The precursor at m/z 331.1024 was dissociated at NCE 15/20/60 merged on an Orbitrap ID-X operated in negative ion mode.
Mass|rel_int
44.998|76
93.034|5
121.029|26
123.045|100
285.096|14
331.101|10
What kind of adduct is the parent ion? [M+HCOO]-
Q: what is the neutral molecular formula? C13H18O7
So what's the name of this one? salicin
Propose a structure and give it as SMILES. OCc1ccccc1OC1OC(CO)C(O)C(O)C1O
